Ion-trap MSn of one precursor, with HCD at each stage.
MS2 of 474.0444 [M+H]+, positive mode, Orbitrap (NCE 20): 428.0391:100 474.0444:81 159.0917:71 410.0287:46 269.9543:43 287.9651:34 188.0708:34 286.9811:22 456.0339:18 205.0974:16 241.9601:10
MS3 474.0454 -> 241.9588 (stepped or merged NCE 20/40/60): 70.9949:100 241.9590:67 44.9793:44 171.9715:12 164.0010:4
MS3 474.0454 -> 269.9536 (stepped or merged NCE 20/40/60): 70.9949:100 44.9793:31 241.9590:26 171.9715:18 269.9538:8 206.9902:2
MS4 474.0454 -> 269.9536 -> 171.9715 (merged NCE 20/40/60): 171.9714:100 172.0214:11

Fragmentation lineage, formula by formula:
C22H18Cl2N3O3S+ -(C12H12N2O3)-> C10H6Cl2NS+
C22H18Cl2N3O3S+ -(C11H12N2O2)-> C11H6Cl2NOS+
Q: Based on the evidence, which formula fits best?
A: C22H17Cl2N3O3S
Q: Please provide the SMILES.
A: O=C(Cc1csc(-c2c(Cl)cccc2Cl)n1)NC(Cc1c[nH]c2ccccc12)C(=O)O
